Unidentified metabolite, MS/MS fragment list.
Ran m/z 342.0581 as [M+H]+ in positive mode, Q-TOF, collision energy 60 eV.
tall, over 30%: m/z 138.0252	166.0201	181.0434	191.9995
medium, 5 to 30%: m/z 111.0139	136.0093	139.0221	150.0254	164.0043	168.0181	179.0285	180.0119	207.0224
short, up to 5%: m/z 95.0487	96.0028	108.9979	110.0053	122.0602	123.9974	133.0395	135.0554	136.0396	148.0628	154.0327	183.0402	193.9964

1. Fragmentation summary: 191.9995 C8H4N2O2S+; 181.0434 C8H9N2OS+; 166.0201 C7H6N2OS+; 164.0043 C7H4N2OS+; 138.0252 C6H6N2S+
2. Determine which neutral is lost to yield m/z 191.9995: C5H12NO2S
3. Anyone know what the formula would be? C13H15N3O4S2
4. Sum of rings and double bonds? 8
5. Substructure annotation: methoxy; urea; benzene ring; thiazole
6. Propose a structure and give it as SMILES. COc1ccc2nc(NC(=O)NC3CCS(=O)(=O)C3)sc2c1
7. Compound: 1-(1,1-dioxo-1lambda6-thiolan-3-yl)-3-(6-methoxy-1,3-benzothiazol-2-yl)urea
